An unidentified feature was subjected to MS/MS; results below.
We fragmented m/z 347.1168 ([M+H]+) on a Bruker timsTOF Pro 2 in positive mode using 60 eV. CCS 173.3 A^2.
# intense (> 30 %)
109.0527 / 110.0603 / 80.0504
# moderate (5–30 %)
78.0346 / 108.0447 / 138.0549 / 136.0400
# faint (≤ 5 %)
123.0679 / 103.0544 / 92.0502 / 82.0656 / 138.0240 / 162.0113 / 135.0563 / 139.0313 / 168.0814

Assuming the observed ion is [M+H]+, M is 347.1168 - 1.0073 = 346.1095 Da.
Of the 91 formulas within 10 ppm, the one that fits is C18H19ClN2O3 (+3.2 ppm, RDBE 10).
Main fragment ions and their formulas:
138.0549 C7H8NO2+, loss of C11H12ClNO
136.0400 C7H6NO2+, loss of C11H14ClNO
110.0603 C6H8NO+, loss of C12H12ClNO2
108.0447 C6H6NO+, loss of C12H14ClNO2
103.0544 C8H7+, loss of C10H13ClN2O3
80.0504 C5H6N+, loss of C13H14ClNO3
78.0346 C5H4N+, loss of C13H16ClNO3
Fragments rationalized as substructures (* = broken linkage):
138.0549 *C(=O)c1ccn(C)c(=O)c1
136.0400 *C(=O)c1ccn(C)c(=O)c1
110.0603 *c1ccn(C)c(=O)c1
108.0447 *c1ccn(C)c(=O)c1
In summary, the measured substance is CC1COC(c2cccc(Cl)c2)CN1C(=O)c1ccn(C)c(=O)c1, of composition C18H19ClN2O3.
